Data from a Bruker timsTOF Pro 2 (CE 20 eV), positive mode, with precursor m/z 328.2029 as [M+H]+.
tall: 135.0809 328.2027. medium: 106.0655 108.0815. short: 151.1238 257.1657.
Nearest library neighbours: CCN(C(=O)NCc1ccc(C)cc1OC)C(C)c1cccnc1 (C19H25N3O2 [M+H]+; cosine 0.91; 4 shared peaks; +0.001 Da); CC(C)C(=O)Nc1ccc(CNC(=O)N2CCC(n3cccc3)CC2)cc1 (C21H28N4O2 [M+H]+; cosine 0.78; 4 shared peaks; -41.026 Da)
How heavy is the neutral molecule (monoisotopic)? 327.1947
Formulas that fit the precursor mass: C12H25N9S (+0.8 ppm), C9H26FN9OS (-2.7 ppm), C19H25N3O2 (+2.9 ppm), C16H29N3O2S (-7.4 ppm); 27 CHNOPSFCl formulas within 10 ppm
MolecularFormula: C19H25N3O2
What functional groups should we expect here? urea; benzene ring; pyridine
Compound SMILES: c1cccc(OCC)c1CNC(=O)N(CC)C(C)c1cccnc1
Proper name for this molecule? 3-[(2-ethoxyphenyl)methyl]-1-ethyl-1-[1-(pyridin-3-yl)ethyl]urea
